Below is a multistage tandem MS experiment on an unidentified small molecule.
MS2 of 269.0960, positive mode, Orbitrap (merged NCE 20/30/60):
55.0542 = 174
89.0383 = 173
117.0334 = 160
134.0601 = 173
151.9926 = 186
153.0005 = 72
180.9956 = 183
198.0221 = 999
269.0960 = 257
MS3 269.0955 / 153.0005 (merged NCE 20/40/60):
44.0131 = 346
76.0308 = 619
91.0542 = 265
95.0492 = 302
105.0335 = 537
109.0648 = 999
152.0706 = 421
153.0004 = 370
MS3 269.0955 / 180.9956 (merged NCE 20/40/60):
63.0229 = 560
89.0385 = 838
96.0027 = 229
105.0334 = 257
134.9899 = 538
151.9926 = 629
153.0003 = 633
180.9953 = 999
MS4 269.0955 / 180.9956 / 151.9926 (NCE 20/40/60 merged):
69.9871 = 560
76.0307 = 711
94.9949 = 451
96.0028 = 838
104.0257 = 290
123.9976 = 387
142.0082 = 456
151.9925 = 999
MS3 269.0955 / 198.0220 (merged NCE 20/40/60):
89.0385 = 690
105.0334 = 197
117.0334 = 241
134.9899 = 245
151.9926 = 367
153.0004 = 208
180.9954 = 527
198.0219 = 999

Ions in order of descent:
C12H17N2O3S+, minus C5H12N2O gives C7H5O2S+
C12H17N2O3S+, minus C4H12N2 gives C8H5O3S+, minus CHO gives C7H4O2S+
C12H17N2O3S+, minus C4H9N gives C8H8NO3S+
ADDUCT: [M+H]+
FORMULA: C12H16N2O3S
SMILES: Cc1ccc(S(N)(=O)=O)c(C(=O)NCC2CC2)c1
